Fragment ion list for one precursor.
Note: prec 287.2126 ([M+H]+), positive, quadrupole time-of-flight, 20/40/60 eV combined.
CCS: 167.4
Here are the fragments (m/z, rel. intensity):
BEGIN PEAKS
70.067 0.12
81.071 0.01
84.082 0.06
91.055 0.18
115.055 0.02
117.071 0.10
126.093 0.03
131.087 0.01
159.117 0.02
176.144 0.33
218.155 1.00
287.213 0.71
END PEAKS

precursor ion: C18H27N2O+
fragments: 218.155 C14H20NO+, 176.144 C12H18N+, 117.071 C9H9+, 91.055 C7H7+, 70.067 C4H8N+
diagnostic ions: 91.055 = benzyl/tropylium, 84.082 = tetrahydropyridinium (piperidine type), 70.067 = pyrrolinium (proline/pyrrolidine immonium)
formula: C18H26N2O
groups: amide; secondary amine; benzene ring; piperidine; pyrrolidine
name: 1-(2-benzylpiperidin-1-yl)-2-(pyrrolidin-2-yl)ethan-1-one
smiles: O=C(CC1CCCN1)N1CCCCC1Cc1ccccc1
